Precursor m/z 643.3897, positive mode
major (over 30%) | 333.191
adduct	[2M+Na]+
formula	C15H26N4O3
smiles	CCOCC1CCCCN1C(=O)CCc1nc(N(C)C)no1
instrument	Bruker timsTOF Pro 2
collision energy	40 eV
ccs	235.3
